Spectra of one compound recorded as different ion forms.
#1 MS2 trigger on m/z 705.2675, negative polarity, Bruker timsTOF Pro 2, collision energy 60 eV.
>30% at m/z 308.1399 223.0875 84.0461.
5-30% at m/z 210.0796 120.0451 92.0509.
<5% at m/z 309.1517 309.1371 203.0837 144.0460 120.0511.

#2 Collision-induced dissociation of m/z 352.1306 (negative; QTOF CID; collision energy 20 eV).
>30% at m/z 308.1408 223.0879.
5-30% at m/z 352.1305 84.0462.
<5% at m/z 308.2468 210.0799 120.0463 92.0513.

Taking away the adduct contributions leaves 353.1374 from 705.2675 as [2M-H]-; 353.1379 from 352.1306 as [M-H]-.
{"formula": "C19H19N3O4", "fragments": "from the [2M-H]- precursor, 308.1399 C18H18N3O2-, 223.0875 C14H11N2O-, 92.0509 C6H6N-, 84.0461 C4H6NO-", "smiles": "O=C(O)c1cccc(C(=O)NC(CN2CCCC2=O)c2ccccc2)n1", "name": "6-{[2-(2-oxopyrrolidin-1-yl)-1-phenylethyl]carbamoyl}pyridine-2-carboxylic acid"}
